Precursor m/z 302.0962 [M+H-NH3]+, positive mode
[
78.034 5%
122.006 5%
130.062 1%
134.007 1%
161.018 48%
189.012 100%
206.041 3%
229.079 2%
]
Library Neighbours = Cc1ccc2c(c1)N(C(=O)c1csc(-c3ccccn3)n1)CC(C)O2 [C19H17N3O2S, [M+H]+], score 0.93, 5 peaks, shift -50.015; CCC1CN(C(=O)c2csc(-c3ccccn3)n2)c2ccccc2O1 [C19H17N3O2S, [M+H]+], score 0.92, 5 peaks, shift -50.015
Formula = C15H18N4O2S
Fragments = 189.012 C9H5N2OS+; 161.018 C8H5N2S+; 78.034 C5H4N+
Smiles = CC(C)(C)C(NC(=O)c1csc(-c2ccccn2)n1)C(N)=O
Instrument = Bruker timsTOF Pro 2
Collision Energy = 40 eV
Ccs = 172.9
